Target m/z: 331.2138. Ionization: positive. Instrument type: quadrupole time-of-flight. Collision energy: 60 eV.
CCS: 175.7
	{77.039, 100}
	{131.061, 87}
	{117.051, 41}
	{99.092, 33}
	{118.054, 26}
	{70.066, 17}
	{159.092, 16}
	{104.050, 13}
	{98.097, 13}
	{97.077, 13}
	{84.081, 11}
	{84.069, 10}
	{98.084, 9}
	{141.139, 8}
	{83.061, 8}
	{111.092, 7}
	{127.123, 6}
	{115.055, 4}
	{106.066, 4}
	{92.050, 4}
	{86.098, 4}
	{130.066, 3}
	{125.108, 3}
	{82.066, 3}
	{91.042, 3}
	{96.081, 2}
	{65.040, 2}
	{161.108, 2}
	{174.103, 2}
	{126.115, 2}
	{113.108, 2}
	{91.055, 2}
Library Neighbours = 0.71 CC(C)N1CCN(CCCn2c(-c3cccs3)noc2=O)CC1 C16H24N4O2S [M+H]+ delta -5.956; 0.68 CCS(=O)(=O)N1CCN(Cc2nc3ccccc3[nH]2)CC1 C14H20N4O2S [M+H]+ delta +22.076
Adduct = [M+H]+
Neutral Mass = 330.2056
Formula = C18H26N4O2
Rdbe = 8
Smiles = CC(C)N1CCN(CCCn2c(-c3ccccc3)noc2=O)CC1
